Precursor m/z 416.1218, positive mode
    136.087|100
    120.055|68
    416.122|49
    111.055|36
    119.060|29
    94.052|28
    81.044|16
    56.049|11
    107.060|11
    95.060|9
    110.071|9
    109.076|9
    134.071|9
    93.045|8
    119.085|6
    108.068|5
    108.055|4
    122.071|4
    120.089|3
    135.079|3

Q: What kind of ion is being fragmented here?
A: [M+H]+
Q: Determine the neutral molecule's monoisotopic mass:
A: 415.1144
Q: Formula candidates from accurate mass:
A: C21H16F3N3O3 (+0.4 ppm), C17H15F2N9S (+1.5 ppm), C15H21N5O7S (-4.0 ppm); 95 CHNOPSFCl formulas within 5 ppm
Q: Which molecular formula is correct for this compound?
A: C21H16F3N3O3
Q: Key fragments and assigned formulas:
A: 136.087 C7H10N3+; 120.055 C6H6N3+; 119.060 C7H7N2+; 107.060 C6H7N2+; 95.060 C5H7N2+; 94.052 C5H6N2+; 81.044 C4H5N2+; 56.049 C3H6N+
Q: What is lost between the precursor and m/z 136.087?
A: C14H7F3O3
Q: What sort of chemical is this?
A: Organoheterocyclic compounds > Benzoxazepines
Q: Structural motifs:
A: lactam; benzene ring; pyrimidine; trifluoromethyl
Q: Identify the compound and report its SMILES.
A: O=C1c2cc(-c3ccc(OC(F)(F)F)cc3)ccc2OCCN1Cc1ncccn1
Q: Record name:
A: Eleclazine
Q: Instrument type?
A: Orbitrap ID-X
Q: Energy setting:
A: stepped or merged NCE 20/45/60
